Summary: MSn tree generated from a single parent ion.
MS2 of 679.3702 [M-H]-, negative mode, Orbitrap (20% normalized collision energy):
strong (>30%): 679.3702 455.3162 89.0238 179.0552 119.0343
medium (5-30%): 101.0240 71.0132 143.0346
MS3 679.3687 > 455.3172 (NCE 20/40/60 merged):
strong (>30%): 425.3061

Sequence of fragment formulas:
C36H55O12- -(C7H12O8)-> C29H43O4-
Which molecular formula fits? C36H56O12. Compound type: Lipids and lipid-like molecules / Prenol lipids. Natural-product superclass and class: Terpenoids / Triterpenoids / Oleanane triterpenoids. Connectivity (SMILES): CC1(C)CCC2(C(=O)O)CCC3(CO)C(=CCC4C5(C)CC(O)C(OC6OC(CO)C(O)C(O)C6O)C(C)(C(=O)O)C5CCC43C)C2C1. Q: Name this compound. Tenuifolin.
